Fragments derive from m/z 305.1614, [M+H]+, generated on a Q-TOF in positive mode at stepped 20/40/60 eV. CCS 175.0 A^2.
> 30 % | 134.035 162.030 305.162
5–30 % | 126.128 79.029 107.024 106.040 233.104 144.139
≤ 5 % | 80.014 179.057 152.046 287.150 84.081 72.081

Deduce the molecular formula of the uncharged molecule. C15H20N4O3. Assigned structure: C1(CC)CN(C(=O)c2ccc3[nH]c(=O)[nH]c3n2)CC(CC)O1.
